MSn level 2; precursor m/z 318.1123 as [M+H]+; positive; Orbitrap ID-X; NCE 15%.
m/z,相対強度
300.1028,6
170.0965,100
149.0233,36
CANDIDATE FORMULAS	C20H15NO3 (-0.5 ppm), C11H25FNO2PS2 (+0.6 ppm), C17H16FNO4 (-4.1 ppm), C9H17F2N3O7 (+4.9 ppm); 29 CHNOPSFCl formulas within 5 ppm
FORMULA	C20H15NO3
RDBE	14
CLASS	Anilides
SMILES	O=C(O)c1ccccc1C(=O)Nc1ccc(-c2ccccc2)cc1
NAME	Kartogenin
